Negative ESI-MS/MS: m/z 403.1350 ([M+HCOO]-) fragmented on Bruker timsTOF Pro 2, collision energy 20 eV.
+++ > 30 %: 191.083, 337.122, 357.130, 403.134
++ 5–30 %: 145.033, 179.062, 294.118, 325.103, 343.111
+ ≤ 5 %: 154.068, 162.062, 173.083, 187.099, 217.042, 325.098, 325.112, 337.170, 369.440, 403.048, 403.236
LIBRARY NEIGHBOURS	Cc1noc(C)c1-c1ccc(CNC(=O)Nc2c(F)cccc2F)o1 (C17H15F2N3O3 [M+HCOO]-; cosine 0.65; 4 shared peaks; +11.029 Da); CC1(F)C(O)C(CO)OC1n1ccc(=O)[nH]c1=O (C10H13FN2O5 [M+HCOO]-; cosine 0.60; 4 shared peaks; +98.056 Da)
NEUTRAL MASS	358.1363
FORMULA	C16H23FN2O4S
FRAGMENTS	357.130 C16H22FN2O4S-, 337.122 C16H21N2O4S-, 191.083 C10H11N2O2-
SMILES	COc1cccc(F)c1C(C)NC(=O)NC1CCC(C)S(=O)(=O)C1
